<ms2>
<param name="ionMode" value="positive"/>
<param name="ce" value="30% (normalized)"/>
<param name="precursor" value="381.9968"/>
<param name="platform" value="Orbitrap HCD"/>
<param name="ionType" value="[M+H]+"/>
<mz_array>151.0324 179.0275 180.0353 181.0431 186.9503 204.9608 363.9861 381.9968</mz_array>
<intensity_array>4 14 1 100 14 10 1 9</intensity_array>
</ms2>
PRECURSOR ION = C13H13BrN5O2S+
FRAGMENTS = 186.9503 C5H4BrN2O+; 181.0431 C8H9N2OS+; 179.0275 C8H7N2OS+; 151.0324 C7H7N2S+
FORMULA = C13H12BrN5O2S
GROUPS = amide, thiophene, pyrazole, pyrimidine, aryl bromide
SMILES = Cc1cc2c(=O)n(NC(=O)c3nn(C)cc3Br)c(C)nc2s1
